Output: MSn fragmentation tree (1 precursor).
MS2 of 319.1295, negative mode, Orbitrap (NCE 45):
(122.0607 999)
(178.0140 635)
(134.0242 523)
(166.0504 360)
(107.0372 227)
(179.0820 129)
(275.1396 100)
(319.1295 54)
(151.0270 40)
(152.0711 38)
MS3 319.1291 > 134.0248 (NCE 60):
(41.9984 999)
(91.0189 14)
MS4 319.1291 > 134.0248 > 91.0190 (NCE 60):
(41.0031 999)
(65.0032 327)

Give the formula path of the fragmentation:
C16H19N2O5- -(C9H15NO3)-> C7H4NO2- -(CHNO)-> C6H3O-
{"adduct": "[M-H]-", "formula": "C16H20N2O5", "smiles": "COc1cc(NC(=O)CN2CCCCCC2=O)ccc1C(=O)O"}
